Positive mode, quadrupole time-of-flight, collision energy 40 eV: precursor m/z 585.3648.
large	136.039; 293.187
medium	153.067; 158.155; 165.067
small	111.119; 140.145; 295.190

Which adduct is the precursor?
[2M+H]+
Identify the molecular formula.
C16H24N2O3
Formula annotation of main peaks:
293.187 C16H25N2O3+; 165.067 C8H9N2O2+; 158.155 C9H20NO+; 153.067 C7H9N2O2+; 140.145 C9H18N+; 136.039 C7H6NO2+
Functional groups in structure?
amide; pyridine
Structure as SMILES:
Cc1cc(=O)[nH]cc1C(=O)NCC1CCOC1C(C)(C)C
